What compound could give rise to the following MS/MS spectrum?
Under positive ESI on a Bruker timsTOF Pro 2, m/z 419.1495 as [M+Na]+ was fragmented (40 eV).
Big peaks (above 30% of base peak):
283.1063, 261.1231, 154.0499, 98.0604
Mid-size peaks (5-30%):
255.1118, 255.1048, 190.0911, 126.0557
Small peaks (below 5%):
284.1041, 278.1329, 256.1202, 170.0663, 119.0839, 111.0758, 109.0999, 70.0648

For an [M+Na]+ ion, the uncharged species has mass 419.1495 - 22.9892 = 396.1603 Da.
The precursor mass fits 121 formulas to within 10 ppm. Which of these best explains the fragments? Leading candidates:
C22H25N2O3P 0.0 ppm, 99%
C14H21FN10OS -0.4 ppm, 100%
C16H24F4N4OS -1.1 ppm, 100%
C21H21FN4O3 +1.3 ppm, 100%
C18H22F2N4O4 -1.6 ppm, 100%
The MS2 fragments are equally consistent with C21H21FN4O3 and with C18H22F2N4O4; C21H21FN4O3 is the formula (+1.3 ppm, RDBE 13).
Formulas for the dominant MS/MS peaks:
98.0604 C5H8NO+, loss of C16H13FN3NaO2
70.0648 C4H8N+, loss of C17H13FN3NaO3
Substructure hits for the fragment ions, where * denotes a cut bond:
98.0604 *CCC(=O)N(C)C*
Our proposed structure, c1(NC(=O)CN(C)C(=O)CCc2nc(-c3ccc(F)cc3)no2)ccc(C)cc1, matches the formula C21H21FN4O3.
